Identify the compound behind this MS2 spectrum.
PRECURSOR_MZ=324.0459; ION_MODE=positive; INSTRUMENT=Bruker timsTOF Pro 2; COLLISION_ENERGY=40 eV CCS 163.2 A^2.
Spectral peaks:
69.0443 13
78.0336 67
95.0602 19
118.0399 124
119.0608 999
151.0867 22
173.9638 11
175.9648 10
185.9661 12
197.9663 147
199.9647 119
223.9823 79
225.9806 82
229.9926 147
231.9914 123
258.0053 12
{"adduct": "[M+H]+", "formula": "C12H14BrN5O", "smiles": "COC1CC(c2ncc[nH]2)N(c2ncncc2Br)C1"}
